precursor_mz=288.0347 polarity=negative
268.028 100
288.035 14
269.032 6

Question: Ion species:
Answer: [M-H]-
Question: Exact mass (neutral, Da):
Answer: 289.0418
Question: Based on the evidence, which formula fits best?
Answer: C14H9ClFN3O
Question: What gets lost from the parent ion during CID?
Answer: FH (hydrogen fluoride) to 268.028
Question: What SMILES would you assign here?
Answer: O=C(Nc1cc(Cl)ccc1F)c1ccc2nccn2c1
Question: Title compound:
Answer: N-(5-chloro-2-fluorophenyl)imidazo[1,2-a]pyridine-6-carboxamide
Question: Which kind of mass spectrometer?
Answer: Bruker timsTOF Pro 2
Question: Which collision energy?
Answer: 20 eV
Question: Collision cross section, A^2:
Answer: 162.1
